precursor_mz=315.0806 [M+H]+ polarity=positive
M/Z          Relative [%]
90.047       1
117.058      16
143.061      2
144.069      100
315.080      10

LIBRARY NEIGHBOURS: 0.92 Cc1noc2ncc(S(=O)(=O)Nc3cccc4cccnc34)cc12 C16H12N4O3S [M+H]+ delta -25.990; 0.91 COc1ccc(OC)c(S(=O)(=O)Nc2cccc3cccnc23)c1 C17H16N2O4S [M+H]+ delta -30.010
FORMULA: C16H14N2O3S
FRAGMENTS: 144.069 C9H8N2+
GROUPS: methoxy; aniline nitrogen; sulfonamide; benzene ring; pyridine
SMILES: COc1cccc(S(=O)(=O)Nc2cccc3cccnc23)c1
INSTRUMENT: Bruker timsTOF Pro 2
COLLISION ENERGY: stepped 20/40/60 eV
CCS: 167.1
